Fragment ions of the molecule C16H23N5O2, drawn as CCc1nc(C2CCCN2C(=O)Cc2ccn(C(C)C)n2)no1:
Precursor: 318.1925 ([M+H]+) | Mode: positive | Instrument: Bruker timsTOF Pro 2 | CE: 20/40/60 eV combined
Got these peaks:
{70.065, 70.7}
{81.045, 71.4}
{109.040, 15.5}
{112.088, 2.2}
{123.092, 38.2}
{151.087, 40.0}
{168.114, 60.4}
{220.145, 3.4}
{318.193, 100.0}
Ion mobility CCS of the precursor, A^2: 179.1
